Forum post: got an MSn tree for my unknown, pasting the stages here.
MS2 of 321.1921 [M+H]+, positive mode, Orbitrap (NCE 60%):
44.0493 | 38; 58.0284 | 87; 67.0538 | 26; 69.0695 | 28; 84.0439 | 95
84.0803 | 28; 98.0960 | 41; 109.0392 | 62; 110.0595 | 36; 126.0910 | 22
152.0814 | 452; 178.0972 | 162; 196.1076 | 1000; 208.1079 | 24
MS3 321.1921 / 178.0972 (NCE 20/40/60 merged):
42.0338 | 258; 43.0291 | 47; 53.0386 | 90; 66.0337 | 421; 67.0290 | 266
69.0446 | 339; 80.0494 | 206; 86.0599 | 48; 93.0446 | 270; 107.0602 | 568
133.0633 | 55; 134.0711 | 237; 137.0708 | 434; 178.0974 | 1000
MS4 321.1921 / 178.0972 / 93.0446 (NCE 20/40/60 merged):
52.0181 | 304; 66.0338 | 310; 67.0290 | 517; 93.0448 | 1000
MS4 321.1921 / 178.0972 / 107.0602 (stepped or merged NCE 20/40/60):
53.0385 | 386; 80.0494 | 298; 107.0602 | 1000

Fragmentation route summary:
C16H25N4O3+, minus C7H13NO2 gives C9H12N3O+, minus C4H7NO gives C5H5N2+
C16H25N4O3+, minus C7H13NO2 gives C9H12N3O+, minus C3H5NO gives C6H7N2+
1. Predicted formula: C16H24N4O3
2. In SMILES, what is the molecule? Cc1cc(=O)n(CC(=O)NC2CCCC2)c(N2CCOCC2)n1
